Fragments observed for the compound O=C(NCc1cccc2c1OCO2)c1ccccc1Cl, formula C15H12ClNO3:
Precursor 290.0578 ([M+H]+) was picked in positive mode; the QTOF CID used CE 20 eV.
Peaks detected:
135.044 [100] C8H7O2+; 138.995 [58] C7H4ClO+; 168.021 [7] C8H7ClNO+; 290.058 [4] C15H13ClNO3+
